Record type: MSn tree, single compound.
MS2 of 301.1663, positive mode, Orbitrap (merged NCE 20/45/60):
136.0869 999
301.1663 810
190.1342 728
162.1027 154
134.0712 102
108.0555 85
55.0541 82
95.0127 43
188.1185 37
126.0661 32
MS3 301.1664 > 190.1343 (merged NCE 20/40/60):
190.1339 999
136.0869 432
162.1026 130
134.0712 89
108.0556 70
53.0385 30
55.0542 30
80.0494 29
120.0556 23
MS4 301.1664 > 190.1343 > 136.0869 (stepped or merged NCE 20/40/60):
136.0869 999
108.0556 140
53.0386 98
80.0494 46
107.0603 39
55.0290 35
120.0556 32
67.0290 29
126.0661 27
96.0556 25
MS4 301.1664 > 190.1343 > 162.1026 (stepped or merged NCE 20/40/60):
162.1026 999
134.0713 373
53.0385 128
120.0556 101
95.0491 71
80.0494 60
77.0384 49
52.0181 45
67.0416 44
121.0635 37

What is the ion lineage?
C16H21N4O2+ -(C5H5NO2)-> C11H16N3+ -(C4H6)-> C7H10N3+
C16H21N4O2+ -(C5H5NO2)-> C11H16N3+ -(C2H4)-> C9H12N3+
Q: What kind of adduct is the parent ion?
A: [M+H]+
Q: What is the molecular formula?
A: C16H20N4O2
Q: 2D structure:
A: C1CN(c2cc(C3CC3)[nH]n2)CCC1NC(=O)c1ccco1
